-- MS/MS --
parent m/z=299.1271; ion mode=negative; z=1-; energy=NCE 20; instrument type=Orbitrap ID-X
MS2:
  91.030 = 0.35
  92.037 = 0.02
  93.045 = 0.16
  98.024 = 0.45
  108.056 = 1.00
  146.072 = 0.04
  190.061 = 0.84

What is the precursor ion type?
[M-H]-
Elemental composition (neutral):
C14H16N6O2
Which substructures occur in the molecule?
amide
Annotation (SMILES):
O=C(CCC(=O)NN=Cc1ccc[nH]1)NN=Cc1ccc[nH]1
